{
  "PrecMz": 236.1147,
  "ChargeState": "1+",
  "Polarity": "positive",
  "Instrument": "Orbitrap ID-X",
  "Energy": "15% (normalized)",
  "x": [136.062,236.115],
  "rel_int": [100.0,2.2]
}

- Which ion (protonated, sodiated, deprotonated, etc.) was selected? [M+H]+
- What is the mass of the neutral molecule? 235.1069
- Which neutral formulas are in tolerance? C10H13N5O2 (+2.1 ppm), C7H14FN5O3 (-2.7 ppm), C10H21NOS2 (+4.1 ppm), C8H18N3O3P (-4.9 ppm)
- What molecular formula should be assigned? C10H13N5O2
- Superclass/class: Nucleosides, nucleotides, and analogues > Purine nucleosides > Purine 2,3-dideoxyribonucleosides
- Which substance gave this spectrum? 2',3'-Dideoxyadenosine
- Resolved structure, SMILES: Nc1ncnc2c1ncn2C1CCC(CO)O1
